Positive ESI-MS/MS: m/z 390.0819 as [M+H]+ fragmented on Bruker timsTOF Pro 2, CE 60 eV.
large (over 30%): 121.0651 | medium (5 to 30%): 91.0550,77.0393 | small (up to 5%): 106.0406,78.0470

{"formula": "C18H20BrN3O2", "smiles": "COc1ccc(CN(CC(=O)Nc2ccc(Br)cn2)C2CC2)cc1", "name": "N-(5-bromopyridin-2-yl)-2-{cyclopropyl[(4-methoxyphenyl)methyl]amino}acetamide"}
